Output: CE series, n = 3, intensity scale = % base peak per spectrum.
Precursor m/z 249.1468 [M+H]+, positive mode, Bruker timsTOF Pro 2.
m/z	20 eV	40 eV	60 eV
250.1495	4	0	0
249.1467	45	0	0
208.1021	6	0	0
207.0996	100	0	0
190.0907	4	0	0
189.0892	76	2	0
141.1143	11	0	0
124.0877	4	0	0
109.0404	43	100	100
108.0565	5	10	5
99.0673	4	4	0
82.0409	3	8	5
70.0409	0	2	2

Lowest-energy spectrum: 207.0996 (C8H11N6O+) on top. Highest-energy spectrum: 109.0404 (C5H5N2O+) on top.
Fragments: 207.0996 C8H11N6O+, 189.0892 C8H9N6+, 141.1143 C6H13N4+, 109.0404 C5H5N2O+
Formula: C11H16N6O
Smiles: Cc1cc(C(=O)NCc2nncn2C(C)C)[nH]n1
Name: 3-methyl-N-{[4-(propan-2-yl)-4H-1,2,4-triazol-3-yl]methyl}-1H-pyrazole-5-carboxamide
